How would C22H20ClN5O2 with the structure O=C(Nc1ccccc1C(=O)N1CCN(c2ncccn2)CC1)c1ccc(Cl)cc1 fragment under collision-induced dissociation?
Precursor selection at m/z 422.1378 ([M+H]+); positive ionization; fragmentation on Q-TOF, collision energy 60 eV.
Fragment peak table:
138.9953 100 C7H4ClO+
122.0722 69 C6H8N3+
146.0243 31 C8H4NO2+
111.0004 19 C6H4Cl+
258.0322 9 C14H9ClNO2+
165.1141 8 C8H13N4+
148.0877 5 C8H10N3+
90.0348 3 C6H4N+
